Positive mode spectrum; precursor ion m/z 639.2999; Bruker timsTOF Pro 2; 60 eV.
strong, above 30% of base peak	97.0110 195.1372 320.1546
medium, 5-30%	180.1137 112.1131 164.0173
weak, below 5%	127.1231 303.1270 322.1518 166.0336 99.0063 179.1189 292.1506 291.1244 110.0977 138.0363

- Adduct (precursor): [2M+H]+
- From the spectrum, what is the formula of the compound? C15H21N5OS
- Note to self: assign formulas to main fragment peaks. 320.1546 C15H22N5OS+, 303.1270 C15H19N4OS+, 127.1231 C7H15N2+, 112.1131 C7H14N+, 97.0110 C5H5S+
- SMILES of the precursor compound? CC(N)C1CCCN(C(=O)c2cn(Cc3cccs3)nn2)C1
